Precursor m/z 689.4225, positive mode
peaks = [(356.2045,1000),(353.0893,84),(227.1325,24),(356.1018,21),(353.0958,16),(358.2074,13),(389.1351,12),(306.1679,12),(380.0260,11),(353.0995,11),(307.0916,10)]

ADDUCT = [2M+Na]+
NEUTRAL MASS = 333.2165
FORMULA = C17H27N5O2
PRECURSOR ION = C34H54N10NaO4+
INSTRUMENT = Bruker timsTOF Pro 2
COLLISION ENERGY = 20/40/60 eV combined
CCS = 257.7
